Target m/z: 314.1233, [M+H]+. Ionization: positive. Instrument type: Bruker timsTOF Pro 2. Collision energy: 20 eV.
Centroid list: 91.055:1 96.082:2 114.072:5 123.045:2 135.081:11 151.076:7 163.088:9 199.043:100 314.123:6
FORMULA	C15H20FNO3S
SMILES	CCOc1ccc(S(=O)(=O)N2CC3C(CF)C3C2)cc1C
